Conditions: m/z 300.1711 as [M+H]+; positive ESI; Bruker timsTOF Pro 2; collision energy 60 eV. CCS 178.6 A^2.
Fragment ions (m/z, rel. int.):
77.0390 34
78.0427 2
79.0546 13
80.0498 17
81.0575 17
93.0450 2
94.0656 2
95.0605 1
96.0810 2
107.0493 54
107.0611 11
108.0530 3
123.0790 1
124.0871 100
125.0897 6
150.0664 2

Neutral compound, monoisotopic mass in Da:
299.1634
Formulas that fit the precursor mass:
C17H21N3O2 (+1.5 ppm), C14H22FN3O3 (-2.3 ppm), C9H25N5O4S (+3.7 ppm), C10H26N3O5P (+9.4 ppm); 23 CHNOPSFCl formulas within 10 ppm
What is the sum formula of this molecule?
C17H21N3O2
Exercise: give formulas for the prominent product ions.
124.0871 C6H10N3+; 107.0493 C7H7O+; 77.0390 C6H5+
Resolved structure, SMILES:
Cc1cc(NC(=O)Cc2cccc(OC(C)C)c2)nnc1C
